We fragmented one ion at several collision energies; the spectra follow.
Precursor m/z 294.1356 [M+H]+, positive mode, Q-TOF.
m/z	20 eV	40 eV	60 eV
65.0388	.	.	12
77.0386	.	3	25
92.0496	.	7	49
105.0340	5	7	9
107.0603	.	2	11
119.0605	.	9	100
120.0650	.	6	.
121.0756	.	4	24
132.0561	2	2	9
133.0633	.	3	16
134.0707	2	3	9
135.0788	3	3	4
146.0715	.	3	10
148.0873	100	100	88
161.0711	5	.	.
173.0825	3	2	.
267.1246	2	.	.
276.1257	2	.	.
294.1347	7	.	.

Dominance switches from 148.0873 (C8H10N3+) to 119.0605 (C7H7N2+) across the collision energy range.
{"formula": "C16H15N5O", "smiles": "c1ccc(-c2nc(CN3CCc4cncnc4C3)no2)cc1", "name": "5-phenyl-3-({5H,6H,7H,8H-pyrido[3,4-d]pyrimidin-7-yl}methyl)-1,2,4-oxadiazole"}
